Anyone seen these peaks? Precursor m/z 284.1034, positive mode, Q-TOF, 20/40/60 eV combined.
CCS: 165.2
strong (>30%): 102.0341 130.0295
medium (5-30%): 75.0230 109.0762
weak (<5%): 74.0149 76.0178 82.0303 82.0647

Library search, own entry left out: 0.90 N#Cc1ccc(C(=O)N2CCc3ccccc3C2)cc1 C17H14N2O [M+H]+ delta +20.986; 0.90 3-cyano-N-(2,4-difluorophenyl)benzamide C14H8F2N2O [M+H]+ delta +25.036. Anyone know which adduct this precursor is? [M+H]+. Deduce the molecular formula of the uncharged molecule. C15H13N3O3. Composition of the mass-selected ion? C15H14N3O3+. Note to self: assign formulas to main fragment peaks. 130.0295 C8H4NO+, 109.0762 C6H9N2+, 102.0341 C7H4N+, 75.0230 C6H3+. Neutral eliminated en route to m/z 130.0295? C7H10N2O2. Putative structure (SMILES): N#Cc1ccc(C(=O)N(C2CC2)C2CC(=O)NC2=O)cc1. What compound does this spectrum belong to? 4-cyano-N-cyclopropyl-N-(2,5-dioxopyrrolidin-3-yl)benzamide.
